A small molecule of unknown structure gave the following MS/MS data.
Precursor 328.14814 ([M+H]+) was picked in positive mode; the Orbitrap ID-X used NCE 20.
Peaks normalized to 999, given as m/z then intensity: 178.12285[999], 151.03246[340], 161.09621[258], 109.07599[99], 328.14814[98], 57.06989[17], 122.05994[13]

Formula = C18H21N3OS
Name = Tenovin-3
Smiles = c1cc(NC(=S)NC(=O)c2ccc(C(C)(C)C)cc2)ccc1N
